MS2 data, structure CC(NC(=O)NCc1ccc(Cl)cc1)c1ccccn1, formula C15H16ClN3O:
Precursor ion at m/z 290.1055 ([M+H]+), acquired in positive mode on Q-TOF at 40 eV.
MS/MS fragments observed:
78.0343[6%] C5H4N+
106.0655[100%] C7H8N+
123.0923[5%] C7H11N2+
125.0154[6%] C7H6Cl+
149.0721[2%]
